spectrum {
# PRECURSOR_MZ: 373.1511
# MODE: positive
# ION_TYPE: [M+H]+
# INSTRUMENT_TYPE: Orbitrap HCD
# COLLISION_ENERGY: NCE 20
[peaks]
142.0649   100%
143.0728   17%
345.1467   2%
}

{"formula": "C19H16N8O", "class": "Organoheterocyclic compounds > Quinolines and derivatives", "smiles": "OCCn1cc(-c2cnc3nnn(Cc4ccc5ncccc5c4)c3n2)cn1"}
